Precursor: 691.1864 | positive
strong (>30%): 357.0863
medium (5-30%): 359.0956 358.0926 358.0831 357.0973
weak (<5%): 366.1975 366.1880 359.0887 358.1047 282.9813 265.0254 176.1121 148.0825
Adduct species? [2M+Na]+
What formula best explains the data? C16H18N2O4S
What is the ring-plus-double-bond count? 9
Canonical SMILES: CCc1oc(C(=O)N(c2ncc(C(=O)OC)s2)C2CC2)cc1C
Instrument: Bruker timsTOF Pro 2
Collision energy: 60 eV
CCS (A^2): 268.2
